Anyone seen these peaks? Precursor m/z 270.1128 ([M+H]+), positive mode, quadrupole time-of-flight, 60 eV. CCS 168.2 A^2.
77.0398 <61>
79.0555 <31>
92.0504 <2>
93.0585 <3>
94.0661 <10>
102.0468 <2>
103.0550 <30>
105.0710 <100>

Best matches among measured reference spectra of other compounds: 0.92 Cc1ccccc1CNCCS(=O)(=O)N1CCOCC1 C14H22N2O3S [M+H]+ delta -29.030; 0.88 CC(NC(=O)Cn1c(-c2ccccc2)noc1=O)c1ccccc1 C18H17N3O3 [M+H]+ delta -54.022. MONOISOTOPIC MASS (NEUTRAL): 269.1052. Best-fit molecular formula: C16H15NO3. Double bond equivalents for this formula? 10. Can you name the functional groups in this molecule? carboxylic acid; amide; benzene ring. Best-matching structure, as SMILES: O=C(O)c1ccc(NC(=O)Cc2ccc(C)cc2)cc1.
